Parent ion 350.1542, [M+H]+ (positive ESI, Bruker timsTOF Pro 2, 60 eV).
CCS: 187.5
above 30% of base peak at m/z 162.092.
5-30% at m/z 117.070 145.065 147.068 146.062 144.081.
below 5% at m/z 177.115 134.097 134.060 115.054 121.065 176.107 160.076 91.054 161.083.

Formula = C17H23N3O3S
Smiles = COc1ccc(C)c2c1N(S(=O)(=O)c1cn(C(C)C)cn1)CCC2
